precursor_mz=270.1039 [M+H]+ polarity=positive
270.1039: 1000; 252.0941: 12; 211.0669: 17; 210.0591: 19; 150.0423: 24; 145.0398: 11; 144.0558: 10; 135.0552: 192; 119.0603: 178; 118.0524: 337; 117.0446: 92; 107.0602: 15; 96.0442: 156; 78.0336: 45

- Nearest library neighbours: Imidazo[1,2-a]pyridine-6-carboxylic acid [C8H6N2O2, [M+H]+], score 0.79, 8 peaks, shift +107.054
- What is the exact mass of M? 269.0964
- Deduce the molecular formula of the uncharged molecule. C15H12FN3O
- Which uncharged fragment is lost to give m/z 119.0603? C8H6FNO
- How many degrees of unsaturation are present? 11
- SMILES: Cc1cc(F)ccc1NC(=O)c1ccc2nccn2c1
- Which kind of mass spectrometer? Orbitrap ID-X, MSn scans merged into one pseudo-MS2
- Collision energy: stepped or merged NCE 15/20/40/60
